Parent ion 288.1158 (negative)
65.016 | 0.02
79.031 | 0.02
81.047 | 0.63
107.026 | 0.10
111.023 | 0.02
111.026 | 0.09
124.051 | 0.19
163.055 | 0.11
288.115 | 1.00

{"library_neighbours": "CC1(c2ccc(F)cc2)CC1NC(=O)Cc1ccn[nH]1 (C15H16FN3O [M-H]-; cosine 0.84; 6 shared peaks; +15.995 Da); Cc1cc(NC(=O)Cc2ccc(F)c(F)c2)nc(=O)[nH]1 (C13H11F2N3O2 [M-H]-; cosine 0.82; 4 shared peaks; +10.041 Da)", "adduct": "[M-H]-", "formula": "C15H16FN3O2", "smiles": "c1(F)ccc2c(c1)OCCCC2NC(=O)Cc1ccn[nH]1", "instrument": "Bruker timsTOF Pro 2", "collision_energy": "stepped 20/40/60 eV", "ccs": "166.1"}
